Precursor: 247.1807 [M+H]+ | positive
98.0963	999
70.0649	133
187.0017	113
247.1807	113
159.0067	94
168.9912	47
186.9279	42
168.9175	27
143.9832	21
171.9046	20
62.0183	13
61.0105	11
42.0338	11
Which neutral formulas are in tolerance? C15H22N2O (+0.9 ppm), C12H23FN2O2 (-3.8 ppm). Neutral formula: C15H22N2O. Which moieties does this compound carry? amide, tertiary amine, benzene ring, piperidine. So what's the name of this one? mepivacaine. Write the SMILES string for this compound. Cc1cccc(C)c1NC(=O)C1CCCCN1C. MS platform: Orbitrap ID-X. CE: NCE 20/30/60 merged.
